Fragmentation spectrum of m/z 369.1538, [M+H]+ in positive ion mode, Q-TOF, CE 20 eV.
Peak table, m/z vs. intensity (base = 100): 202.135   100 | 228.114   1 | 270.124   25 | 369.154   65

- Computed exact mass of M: 368.1460
- Based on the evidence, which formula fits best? C17H19F3N4O2
- Assign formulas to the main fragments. 270.124 C15H16N3O2+
- Suggested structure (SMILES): O=C(CC(=O)N1CCC(c2nc3ccccc3[nH]2)CC1)NCC(F)(F)F
